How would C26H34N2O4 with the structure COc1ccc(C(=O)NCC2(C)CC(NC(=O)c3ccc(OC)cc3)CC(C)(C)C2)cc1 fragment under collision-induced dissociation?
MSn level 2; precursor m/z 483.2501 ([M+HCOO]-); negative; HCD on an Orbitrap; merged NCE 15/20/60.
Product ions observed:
41.9980 <8> (CNO-)
44.9976 <100>
150.0549 <14>
437.2425 <69> (C26H33N2O4-)
